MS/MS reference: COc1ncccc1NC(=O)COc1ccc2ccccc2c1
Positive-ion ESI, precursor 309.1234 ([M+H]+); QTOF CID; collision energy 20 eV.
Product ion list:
#ProductMz	I(rel)	assignment
111.056	6	C5H7N2O+
123.056	33	C6H7N2O+
125.071	10	C6H9N2O+
135.056	11	C7H7N2O+
137.071	26	C7H9N2O+
151.051	7	C7H7N2O2+
157.065	23	C11H9O+
165.066	9	C8H9N2O2+
166.074	12	C8H10N2O2+
171.081	10
185.060	4	C12H9O2+
309.124	100	C18H17N2O3+
